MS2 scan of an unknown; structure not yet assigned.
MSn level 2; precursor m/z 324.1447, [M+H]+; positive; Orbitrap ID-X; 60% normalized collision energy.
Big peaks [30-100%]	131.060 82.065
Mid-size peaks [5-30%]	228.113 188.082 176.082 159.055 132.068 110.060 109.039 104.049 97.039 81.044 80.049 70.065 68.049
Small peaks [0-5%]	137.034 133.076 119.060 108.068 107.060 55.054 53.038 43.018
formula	C17H17N5O2
smiles	n1(CC(=O)N2CCC(Oc3cnccn3)C2)cnc2ccccc21
